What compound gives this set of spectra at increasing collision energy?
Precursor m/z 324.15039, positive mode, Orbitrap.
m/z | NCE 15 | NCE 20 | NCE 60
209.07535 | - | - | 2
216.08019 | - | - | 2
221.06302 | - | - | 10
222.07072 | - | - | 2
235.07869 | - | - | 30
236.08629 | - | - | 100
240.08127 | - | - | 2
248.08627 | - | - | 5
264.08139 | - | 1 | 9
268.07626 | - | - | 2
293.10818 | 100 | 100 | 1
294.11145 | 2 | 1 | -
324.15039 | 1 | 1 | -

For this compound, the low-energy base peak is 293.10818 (C18H14FN2O+) and the high-energy base peak is 236.08629 (C16H11FN+).
1. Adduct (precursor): [M+H]+
2. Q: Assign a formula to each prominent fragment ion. 293.10818 C18H14FN2O+, 236.08629 C16H11FN+, 235.07869 C16H10FN+
3. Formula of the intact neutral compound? C19H18FN3O
4. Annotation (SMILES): CNCc1ccc(-c2[nH]c3cc(F)cc4c3c2CCNC4=O)cc1
5. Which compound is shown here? Rucaparib
